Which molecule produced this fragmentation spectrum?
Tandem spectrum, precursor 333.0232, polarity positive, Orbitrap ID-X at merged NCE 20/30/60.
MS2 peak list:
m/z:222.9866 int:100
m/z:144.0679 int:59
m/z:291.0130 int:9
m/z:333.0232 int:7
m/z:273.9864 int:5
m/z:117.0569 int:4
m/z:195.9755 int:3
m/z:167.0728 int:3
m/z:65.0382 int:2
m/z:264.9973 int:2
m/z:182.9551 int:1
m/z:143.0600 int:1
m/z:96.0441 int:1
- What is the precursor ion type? [M+H]+
- Proposed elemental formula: C15H13BrN2O2
- Substructure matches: amide, benzene ring, furan, aryl bromide
- Resolved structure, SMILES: CC(=O)N1N=C(c2ccc(Br)cc2)CC1c1ccco1
